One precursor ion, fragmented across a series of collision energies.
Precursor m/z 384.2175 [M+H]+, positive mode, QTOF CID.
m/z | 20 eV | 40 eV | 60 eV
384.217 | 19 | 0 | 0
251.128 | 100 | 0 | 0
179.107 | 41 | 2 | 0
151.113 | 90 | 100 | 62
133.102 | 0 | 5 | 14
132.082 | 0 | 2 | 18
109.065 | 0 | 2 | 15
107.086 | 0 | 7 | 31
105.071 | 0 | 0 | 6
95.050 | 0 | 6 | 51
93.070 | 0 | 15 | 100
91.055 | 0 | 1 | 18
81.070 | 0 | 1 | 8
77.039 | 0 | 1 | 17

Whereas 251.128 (C14H19O4+) is the most intense fragment under gentle conditions, 93.070 (C7H9+) prevails under harsh ones.
fragments: 251.128 C14H19O4+, 179.107 C11H15O2+, 151.113 C10H15O+, 133.102 C10H13+, 132.082 C9H10N+, 109.065 C7H9O+, 107.086 C8H11+, 95.050 C6H7O+
formula: C23H29NO4
smiles: CC(OC(=O)C12CC3CC(CC(O)(C3)C1)C2)C(=O)N1CCCc2ccccc21
